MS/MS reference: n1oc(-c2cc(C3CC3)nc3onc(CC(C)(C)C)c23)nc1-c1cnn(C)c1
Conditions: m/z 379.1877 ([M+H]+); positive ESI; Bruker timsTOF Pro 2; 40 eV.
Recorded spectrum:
tall (30-100%): m/z 116.050 131.061 187.051
medium (5-30%): m/z 89.040 104.050 159.056 257.130
Ion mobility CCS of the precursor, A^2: 198.2
